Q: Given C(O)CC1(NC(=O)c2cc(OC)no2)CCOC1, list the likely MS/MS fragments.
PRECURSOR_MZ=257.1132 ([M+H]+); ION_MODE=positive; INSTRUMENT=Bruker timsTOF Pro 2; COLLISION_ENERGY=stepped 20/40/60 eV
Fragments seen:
|mass/charge|int (%)|label|
|---|---|---|
|67.055|9|C5H7+|
|69.070|19|C5H9+|
|71.049|3|C4H7O+|
|77.039|18|C6H5+|
|79.054|29|C6H7+|
|85.065|6|C5H9O+|
|97.066|100|C6H9O+|
|115.076|47|C6H11O2+|
|126.020|32|C5H4NO3+|
|143.046|84|C5H7N2O3+|
|211.073|6|C9H11N2O4+|
|239.103|30|C11H15N2O4+|
|257.113|33|C11H17N2O5+|
